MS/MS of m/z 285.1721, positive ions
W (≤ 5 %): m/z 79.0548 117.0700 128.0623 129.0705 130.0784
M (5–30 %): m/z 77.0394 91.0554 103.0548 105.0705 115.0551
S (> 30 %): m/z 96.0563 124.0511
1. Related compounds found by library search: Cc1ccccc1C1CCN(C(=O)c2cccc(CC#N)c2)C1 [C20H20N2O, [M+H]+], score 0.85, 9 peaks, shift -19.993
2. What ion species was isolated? [M+H]+
3. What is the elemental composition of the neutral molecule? C16H20N4O
4. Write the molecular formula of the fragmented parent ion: C16H21N4O+
5. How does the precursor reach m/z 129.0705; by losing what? C6H12N4O
6. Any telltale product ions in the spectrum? 91.0554 = benzyl/tropylium, 77.0394 = phenyl
7. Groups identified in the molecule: amide; benzene ring
8. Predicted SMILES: Cc1n[nH]c(CC(=O)N2CC(C)(C)C2c2ccccc2)n1
9. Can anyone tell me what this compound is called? 1-(3,3-dimethyl-2-phenylazetidin-1-yl)-2-(3-methyl-1H-1,2,4-triazol-5-yl)ethan-1-one
10. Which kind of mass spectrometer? Bruker timsTOF Pro 2
11. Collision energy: 60 eV
